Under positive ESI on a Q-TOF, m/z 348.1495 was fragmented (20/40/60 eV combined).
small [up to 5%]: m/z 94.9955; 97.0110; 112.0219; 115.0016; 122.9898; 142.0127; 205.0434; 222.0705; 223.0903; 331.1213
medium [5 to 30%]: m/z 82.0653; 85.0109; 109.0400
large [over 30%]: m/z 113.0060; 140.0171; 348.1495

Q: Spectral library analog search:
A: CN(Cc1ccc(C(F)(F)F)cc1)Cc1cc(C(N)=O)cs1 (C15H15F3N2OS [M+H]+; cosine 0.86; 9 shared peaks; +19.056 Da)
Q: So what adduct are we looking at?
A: [M+H]+
Q: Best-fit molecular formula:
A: C16H21N5O2S
Q: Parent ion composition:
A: C16H22N5O2S+
Q: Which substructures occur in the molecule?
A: amide, tertiary amine, piperidine, thiophene, pyrazole
Q: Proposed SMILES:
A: Cn1cc(C(=O)NC2CCN(Cc3cc(C(N)=O)cs3)CC2)cn1
Q: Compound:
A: N-{1-[(4-carbamoylthiophen-2-yl)methyl]piperidin-4-yl}-1-methyl-1H-pyrazole-4-carboxamide
